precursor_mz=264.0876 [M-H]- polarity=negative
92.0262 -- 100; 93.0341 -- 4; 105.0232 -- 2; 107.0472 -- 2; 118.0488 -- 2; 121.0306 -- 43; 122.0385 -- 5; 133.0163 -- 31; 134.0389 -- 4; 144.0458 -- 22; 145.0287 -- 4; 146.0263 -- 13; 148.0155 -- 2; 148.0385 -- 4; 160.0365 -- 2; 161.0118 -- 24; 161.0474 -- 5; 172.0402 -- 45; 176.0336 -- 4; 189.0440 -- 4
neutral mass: 265.0950
formula: C13H15NO5
precursor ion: C13H14NO5-
fragments: 172.0402 C10H6NO2-; 121.0306 C7H5O2-; 92.0262 C6H4O-
groups: carboxylic acid; amide; methoxy; benzene ring
smiles: COc1ccc(C(=O)NC2(C(=O)O)CC2)c(OC)c1
instrument: Bruker timsTOF Pro 2
collision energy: 60 eV
ccs: 176.7
